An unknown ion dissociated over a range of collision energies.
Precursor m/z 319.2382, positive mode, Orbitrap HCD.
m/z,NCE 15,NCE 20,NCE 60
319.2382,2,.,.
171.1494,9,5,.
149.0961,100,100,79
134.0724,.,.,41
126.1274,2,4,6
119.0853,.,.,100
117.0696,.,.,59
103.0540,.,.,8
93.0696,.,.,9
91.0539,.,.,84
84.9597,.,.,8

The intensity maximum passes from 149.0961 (C10H13O+) at low energy to 119.0853 (C9H11+) at high energy.
Give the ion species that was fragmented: [M+H]+
Q: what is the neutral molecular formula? C19H30N2O2
Structure, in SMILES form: COc1ccc(C)cc1C(C)NC(=O)C(N)CC1CCCCC1
